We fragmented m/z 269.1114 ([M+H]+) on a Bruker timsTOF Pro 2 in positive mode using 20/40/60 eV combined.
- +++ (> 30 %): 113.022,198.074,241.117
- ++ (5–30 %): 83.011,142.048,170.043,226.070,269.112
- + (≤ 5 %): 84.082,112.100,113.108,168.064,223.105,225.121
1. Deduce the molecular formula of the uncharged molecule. C10H15F3N2O3
2. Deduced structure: CC1C(=O)NCCCN1C(=O)COCC(F)(F)F
